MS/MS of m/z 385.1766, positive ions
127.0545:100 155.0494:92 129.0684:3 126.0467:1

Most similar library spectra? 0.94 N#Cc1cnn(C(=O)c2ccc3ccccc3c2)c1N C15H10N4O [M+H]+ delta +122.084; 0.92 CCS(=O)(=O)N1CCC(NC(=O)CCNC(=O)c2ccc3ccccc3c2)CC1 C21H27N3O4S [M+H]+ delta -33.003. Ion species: [M+H]+. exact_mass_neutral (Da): 384.1685. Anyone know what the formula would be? C21H24N2O5. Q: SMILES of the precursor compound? C(C(=O)O)N(C(=O)CCNC(=O)c1ccc2ccccc2c1)C1CCOCC1. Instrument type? Bruker timsTOF Pro 2. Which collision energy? 60 eV. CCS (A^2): 198.8.
